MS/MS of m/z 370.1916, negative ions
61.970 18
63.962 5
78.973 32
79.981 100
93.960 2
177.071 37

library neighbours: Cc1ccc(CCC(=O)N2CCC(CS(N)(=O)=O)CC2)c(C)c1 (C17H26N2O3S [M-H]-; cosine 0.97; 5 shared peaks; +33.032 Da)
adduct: [M-H]-
formula: C16H29N5O3S
smiles: CCc1nn(C)c(CC)c1CNC(=O)N1CCC(CS(N)(=O)=O)CC1
instrument: Orbitrap ID-X
collision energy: 60% (normalized)
